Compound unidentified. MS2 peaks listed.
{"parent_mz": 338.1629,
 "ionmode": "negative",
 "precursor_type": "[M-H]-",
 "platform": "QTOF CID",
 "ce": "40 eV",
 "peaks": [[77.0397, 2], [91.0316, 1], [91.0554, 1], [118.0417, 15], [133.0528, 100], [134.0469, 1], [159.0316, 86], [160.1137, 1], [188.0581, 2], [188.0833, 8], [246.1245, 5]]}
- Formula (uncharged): C18H21N5O2
- Translate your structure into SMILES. CC(C)(O)CN(Cc1ccccc1)C(=O)Nc1nnc2ccccn12
